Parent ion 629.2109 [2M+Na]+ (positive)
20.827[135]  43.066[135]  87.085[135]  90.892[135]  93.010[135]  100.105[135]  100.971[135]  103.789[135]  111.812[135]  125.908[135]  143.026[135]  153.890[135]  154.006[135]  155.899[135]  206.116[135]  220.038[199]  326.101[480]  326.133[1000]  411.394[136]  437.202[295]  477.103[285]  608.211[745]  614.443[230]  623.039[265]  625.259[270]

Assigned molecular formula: C16H17NO5. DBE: 9. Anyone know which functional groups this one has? carboxylic acid, amide, methoxy, benzene ring, furan. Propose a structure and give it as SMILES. c1(C(=O)O)ccc(NC(=O)c2ccoc2CCC)c(OC)c1. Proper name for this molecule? 3-methoxy-4-(2-propylfuran-3-amido)benzoic acid. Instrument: Bruker timsTOF Pro 2. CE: 20/40/60 eV combined. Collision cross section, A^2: 291.5.
